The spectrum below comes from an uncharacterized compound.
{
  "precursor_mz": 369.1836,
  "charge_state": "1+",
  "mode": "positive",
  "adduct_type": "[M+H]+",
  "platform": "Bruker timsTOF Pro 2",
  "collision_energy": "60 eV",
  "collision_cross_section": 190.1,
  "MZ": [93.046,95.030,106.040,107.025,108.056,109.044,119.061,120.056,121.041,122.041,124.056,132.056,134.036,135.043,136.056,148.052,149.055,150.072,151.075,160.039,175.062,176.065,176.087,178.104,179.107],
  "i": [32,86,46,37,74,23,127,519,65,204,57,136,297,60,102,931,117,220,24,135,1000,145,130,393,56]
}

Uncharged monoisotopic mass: 368.1761
Best-matching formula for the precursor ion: C19H22FN6O+
List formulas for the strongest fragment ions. 178.104 C11H13FN+, 175.062 C8H7N4O+, 150.072 C9H9FN+, 148.052 C7H6N3O+, 134.036 C6H4N3O+
m/z 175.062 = C8H7N4O+
How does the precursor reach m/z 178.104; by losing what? C8H9N5O
What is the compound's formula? C19H21FN6O
How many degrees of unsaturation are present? 12
Functional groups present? amide, aniline nitrogen, benzene ring, piperidine, pyrazole, aryl fluoride
Molecular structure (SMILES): C(=O)(NC1CCCN(c2cccc(F)c2)C1)c1c[nH]nc1-c1cnn(C)c1
